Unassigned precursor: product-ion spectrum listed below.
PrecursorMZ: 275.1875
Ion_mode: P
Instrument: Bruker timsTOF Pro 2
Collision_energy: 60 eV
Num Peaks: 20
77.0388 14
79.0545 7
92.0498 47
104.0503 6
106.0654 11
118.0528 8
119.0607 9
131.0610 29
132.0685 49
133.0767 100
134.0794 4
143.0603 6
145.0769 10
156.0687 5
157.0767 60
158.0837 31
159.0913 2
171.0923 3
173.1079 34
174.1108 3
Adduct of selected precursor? [M+H]+. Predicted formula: C15H22N4O. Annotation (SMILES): CN(C)CC(=O)NC(C)(C)c1nc2ccccc2n1C.
